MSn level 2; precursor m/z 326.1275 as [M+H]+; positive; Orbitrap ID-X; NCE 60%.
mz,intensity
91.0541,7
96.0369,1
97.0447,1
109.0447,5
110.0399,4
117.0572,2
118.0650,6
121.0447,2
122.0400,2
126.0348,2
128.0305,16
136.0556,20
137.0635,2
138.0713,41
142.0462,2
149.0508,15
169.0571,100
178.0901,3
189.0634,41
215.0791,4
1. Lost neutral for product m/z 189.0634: C8H8FN
2. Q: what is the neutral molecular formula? C16H15F4N3
3. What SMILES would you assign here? c1ccc(C(F)(F)F)c(N2CCN(c3ccc(F)cc3)CC2)n1
